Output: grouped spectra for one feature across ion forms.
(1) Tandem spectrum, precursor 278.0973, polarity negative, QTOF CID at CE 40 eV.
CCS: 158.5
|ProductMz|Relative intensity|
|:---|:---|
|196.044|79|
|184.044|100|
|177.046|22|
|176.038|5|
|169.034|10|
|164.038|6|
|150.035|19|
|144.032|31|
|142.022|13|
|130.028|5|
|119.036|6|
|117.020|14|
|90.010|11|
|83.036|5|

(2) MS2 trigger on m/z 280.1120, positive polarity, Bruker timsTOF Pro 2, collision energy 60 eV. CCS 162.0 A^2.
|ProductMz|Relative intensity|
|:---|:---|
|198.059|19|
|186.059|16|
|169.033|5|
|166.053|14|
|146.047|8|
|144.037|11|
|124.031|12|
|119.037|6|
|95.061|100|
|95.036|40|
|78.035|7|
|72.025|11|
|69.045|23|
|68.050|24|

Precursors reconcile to 279.1046 from 278.0973 as [M-H]-; 279.1047 from 280.1120 as [M+H]+.
{"formula": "C11H11F2N7", "fragments": "from the [M-H]- precursor, 196.044 C7H4F2N5-, 184.044 C6H4F2N5-, 177.046 C7H4FN5-, 144.032 C6H2N5-, 117.020 C5HN4-", "smiles": "FC(F)c1cc(NCCc2cc[nH]n2)n2ncnc2n1"}
